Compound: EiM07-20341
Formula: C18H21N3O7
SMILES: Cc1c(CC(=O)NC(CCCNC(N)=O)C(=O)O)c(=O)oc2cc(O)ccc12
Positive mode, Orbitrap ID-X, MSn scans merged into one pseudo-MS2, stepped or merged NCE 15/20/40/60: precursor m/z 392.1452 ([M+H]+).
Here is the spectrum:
189.054 / 100 [C11H9O3+]; 217.049 / 72 [C12H9O4+]; 105.070 / 25; 161.060 / 19 [C10H9O2+]; 375.119 / 17 [C18H19N2O7+]; 115.054 / 9 [C9H7+]; 79.054 / 7; 133.065 / 6 [C9H9O+];
70.065 / 6 [C4H8N+]; 103.054 / 5; 91.054 / 4; 77.038 / 4 [C6H5+]; 392.145 / 3 [C18H22N3O7+]; 216.065 / 2 [C12H10NO3+]; 95.049 / 2
